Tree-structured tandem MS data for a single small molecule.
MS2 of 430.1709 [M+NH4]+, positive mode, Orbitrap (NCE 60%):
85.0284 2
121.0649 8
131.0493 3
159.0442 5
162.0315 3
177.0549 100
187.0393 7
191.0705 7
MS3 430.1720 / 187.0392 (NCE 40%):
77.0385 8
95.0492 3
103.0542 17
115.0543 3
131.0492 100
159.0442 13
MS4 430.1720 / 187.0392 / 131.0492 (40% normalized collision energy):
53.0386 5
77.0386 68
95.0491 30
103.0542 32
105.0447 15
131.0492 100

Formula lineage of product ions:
C19H28NO10+, minus C8H21NO7 gives C11H7O3+, minus C2O2 gives C9H7O+
1. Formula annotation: C19H24O10
2. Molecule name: Cnidioside B methyl ester
3. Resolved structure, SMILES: COC(=O)CCc1cc2ccoc2c(OC)c1OC1OC(CO)C(O)C(O)C1O
